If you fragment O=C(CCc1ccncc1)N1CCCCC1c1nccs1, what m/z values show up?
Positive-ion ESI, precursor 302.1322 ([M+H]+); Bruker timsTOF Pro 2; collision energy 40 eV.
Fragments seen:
mass <- c(84.0816, 86.0069, 106.0658, 134.0608, 152.0541, 217.1343)
abundance <- c(60, 20, 100, 22, 13, 2)
ann <- c("C5H10N+", "C3H4NS+", "C7H8N+", "C8H8NO+", "C8H10NS+", "C13H17N2O+")
